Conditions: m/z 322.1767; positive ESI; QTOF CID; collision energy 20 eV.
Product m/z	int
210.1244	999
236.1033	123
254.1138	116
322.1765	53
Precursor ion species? [M+H]+. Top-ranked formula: C16H23N3O4. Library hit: 3-{1-[(cyclopentyloxy)carbonyl]piperidin-3-yl}-1-methyl-1H-pyrazole-5-carboxylic acid. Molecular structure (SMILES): Cn1nc(C2CCCN(C(=O)OC3CCCC3)C2)cc1C(=O)O.
